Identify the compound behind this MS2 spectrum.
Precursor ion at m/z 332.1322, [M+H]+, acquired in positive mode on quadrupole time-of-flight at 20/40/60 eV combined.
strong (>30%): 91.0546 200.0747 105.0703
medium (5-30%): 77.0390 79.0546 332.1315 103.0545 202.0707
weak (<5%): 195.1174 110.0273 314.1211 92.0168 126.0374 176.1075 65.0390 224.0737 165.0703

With [M+H]+ as the ion type, we get M = 332.1322 - 1.0073 = 331.1249.
Accurate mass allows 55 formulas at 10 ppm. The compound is C18H21NO3S (+2.1 ppm, 9 rings plus double bonds).
Fragment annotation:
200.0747 C9H14NO2S+, loss of C9H8O
105.0703 C8H9+, loss of C10H13NO3S
91.0546 C7H7+, loss of C11H15NO3S; benzyl/tropylium
79.0546 C6H7+, loss of C12H15NO3S
77.0390 C6H5+, loss of C12H17NO3S; phenyl
The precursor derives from 2-(2-methylphenyl)-N-(2-phenylmethanesulfonylethyl)acetamide (C18H21NO3S), SMILES c1cccc(CS(=O)(=O)CCNC(=O)Cc2ccccc2C)c1.
Be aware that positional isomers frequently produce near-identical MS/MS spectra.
